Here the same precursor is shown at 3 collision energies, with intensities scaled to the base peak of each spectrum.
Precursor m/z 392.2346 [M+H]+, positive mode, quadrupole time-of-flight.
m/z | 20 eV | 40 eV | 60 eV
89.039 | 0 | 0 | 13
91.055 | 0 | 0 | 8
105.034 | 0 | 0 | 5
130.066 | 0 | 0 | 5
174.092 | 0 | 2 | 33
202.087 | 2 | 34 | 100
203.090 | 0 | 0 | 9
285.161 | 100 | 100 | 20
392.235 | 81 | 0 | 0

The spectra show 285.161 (C17H21N2O2+) as the strongest signal at low energy, with 202.087 (C12H12NO2+) taking its place at high energy.
{"formula": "C24H29N3O2", "smiles": "CN(CC1CCCN1C(=O)c1ccc(CN2CCCC2=O)cc1)c1ccccc1"}
